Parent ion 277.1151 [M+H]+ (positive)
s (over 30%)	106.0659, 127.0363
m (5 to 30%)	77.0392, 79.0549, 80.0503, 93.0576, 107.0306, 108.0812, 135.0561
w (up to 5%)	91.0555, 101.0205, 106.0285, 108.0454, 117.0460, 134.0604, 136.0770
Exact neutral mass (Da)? 276.1074. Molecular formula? C15H14F2N2O. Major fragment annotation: 135.0561 C7H7N2O+; 127.0363 C7H5F2+; 108.0812 C7H10N+; 108.0454 C6H6NO+; 93.0576 C6H7N+. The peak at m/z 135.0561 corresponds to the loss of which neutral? C8H8F2. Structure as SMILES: c1cc(C2CC2)c(C(=O)NCc2cc(F)cc(F)c2)[nH]1. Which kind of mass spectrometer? Bruker timsTOF Pro 2. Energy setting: 40 eV. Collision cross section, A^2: 161.3.
